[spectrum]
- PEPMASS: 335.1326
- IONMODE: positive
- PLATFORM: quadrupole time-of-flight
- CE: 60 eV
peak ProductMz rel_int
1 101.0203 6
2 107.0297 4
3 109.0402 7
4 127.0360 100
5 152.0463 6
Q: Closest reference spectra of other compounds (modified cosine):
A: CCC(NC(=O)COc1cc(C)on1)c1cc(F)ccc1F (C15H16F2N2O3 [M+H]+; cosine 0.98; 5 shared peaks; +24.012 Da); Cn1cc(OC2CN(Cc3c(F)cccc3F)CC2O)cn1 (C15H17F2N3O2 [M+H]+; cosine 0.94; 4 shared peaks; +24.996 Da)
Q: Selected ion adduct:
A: [M+H]+
Q: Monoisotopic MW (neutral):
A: 334.1241
Q: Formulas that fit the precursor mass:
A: C12H24F2O6S (-2.5 ppm), C16H16F2N4O2 (+3.6 ppm), C11H17ClF2N8 (+6.1 ppm), C11H25ClFN2O4P (+8.6 ppm); 65 CHNOPSFCl formulas within 10 ppm
Q: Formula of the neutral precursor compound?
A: C16H16F2N4O2
Q: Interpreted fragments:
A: 152.0463 C6H6N3O2+, 127.0360 C7H5F2+, 107.0297 C7H4F+
Q: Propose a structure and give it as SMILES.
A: Cn1ccnc(NC(=O)N(Cc2c(F)cccc2F)C2CC2)c1=O
